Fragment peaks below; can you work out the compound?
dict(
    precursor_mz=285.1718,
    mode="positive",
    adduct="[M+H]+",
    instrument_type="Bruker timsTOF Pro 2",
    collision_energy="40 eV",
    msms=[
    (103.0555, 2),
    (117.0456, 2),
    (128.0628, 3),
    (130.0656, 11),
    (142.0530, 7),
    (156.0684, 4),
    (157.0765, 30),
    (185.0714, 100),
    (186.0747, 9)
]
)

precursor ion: C16H21N4O+
formula: C16H20N4O
smiles: Cc1cnn(-c2ccc(C(=O)N3CCCC(N)C3)cc2)c1
